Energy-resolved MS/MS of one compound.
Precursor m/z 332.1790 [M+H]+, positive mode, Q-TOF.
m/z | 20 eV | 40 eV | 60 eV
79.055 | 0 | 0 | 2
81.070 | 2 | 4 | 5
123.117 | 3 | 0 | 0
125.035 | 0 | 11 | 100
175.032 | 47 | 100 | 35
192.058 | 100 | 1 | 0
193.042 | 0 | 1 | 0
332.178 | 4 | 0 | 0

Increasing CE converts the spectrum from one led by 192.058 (C6H8F2N3O2+) to one led by 125.035 (C5H5N2O2+).
{"fragments": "192.058 C6H8F2N3O2+; 175.032 C6H5F2N2O2+; 125.035 C5H5N2O2+", "formula": "C15H23F2N3O3", "smiles": "c1c(C(=O)NC(C)(CO)C2CCCCC2)nn(C)c1OC(F)F"}
